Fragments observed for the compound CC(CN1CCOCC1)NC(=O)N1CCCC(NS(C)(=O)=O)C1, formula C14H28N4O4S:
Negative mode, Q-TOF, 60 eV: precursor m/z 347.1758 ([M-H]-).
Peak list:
177.070;1.00
162.047;0.23
93.996;0.35
78.986;0.08
63.963;0.19
Ion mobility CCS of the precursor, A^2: 179.0
